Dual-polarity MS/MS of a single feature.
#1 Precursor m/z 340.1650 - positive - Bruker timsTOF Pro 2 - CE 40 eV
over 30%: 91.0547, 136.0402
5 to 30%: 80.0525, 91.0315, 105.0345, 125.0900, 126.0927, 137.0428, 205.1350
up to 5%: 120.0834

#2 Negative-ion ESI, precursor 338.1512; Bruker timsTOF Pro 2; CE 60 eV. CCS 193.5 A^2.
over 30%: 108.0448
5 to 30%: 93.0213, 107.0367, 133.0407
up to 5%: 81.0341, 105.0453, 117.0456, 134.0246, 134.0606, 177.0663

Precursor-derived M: 339.1577 from 340.1650 as [M+H]+; 339.1585 from 338.1512 as [M-H]-.
Which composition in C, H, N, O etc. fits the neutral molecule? C19H21N3O3
Label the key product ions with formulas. from the [M+H]+ precursor, 205.1350 C12H17N2O+, 136.0402 C7H6NO2+, 105.0345 C7H5O+, 91.0547 C7H7+, 91.0315 C5H3N2+
Translate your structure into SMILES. Cc1ccnc(O)c1C(=O)NC1CCCN(Cc2ccccc2)C1=O
